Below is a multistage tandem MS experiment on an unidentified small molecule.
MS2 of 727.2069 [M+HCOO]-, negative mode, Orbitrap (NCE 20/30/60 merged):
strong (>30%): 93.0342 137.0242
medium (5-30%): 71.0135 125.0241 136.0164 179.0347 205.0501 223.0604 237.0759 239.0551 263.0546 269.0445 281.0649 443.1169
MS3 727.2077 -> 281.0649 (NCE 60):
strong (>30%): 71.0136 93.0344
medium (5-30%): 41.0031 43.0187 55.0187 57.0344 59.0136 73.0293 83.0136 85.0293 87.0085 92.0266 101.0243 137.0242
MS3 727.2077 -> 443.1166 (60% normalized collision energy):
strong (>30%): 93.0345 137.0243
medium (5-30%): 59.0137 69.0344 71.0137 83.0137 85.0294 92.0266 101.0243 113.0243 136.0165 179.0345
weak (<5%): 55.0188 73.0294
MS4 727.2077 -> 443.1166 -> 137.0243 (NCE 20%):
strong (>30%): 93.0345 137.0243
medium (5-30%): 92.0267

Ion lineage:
C32H39O19- -(C19H26O12)-> C13H13O7-
C32H39O19- -(C13H16O7)-> C19H23O12- -(C12H18O9)-> C7H5O3-
Q: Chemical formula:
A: C31H38O17
Q: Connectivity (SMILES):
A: COc1cc(C=CC(=O)OC2C(O)C(CO)OC2(CO)OC2OC(COC(=O)c3ccc(O)cc3)C(O)C(O)C2O)cc(OC)c1OC
Q: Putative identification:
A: Tenuifoliside A
Q: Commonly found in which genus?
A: Polygala
